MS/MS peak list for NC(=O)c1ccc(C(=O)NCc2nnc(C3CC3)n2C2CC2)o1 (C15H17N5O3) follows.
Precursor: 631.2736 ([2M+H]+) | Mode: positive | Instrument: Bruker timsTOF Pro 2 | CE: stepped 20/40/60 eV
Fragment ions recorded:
moderate (5-30%)	162.1034 [C9H12N3+]
intense (30-100%)	316.1412 [C15H18N5O3+]
